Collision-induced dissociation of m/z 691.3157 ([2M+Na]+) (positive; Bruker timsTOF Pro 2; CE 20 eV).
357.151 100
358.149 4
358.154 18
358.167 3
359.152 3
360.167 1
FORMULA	C14H21F3N4O2
